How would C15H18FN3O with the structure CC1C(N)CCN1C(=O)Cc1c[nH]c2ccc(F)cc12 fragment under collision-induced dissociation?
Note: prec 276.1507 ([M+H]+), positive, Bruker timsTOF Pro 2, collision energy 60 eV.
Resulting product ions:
# major [30-100%]
148.057 [C9H7FN+]
# moderate [5-30%]
75.024 84.082 [C5H10N+] 101.040 121.045 128.050 146.041 [C9H5FN+]
# minor [0-5%]
95.030 129.048
